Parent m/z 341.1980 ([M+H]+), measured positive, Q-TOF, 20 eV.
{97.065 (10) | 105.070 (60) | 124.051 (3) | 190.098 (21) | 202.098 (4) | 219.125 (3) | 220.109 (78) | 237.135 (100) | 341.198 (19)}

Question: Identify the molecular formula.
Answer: C19H24N4O2
Question: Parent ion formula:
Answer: C19H25N4O2+
Question: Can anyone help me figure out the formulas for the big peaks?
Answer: 237.135 C11H17N4O2+, 220.109 C11H14N3O2+, 202.098 C11H12N3O+, 190.098 C10H12N3O+, 105.070 C8H9+, 97.065 C6H9O+
Question: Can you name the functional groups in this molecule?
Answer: amide, secondary amine, benzene ring
Question: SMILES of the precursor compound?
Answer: CC(NC1(CNC(=O)c2cnccn2)CCOCC1)c1ccccc1
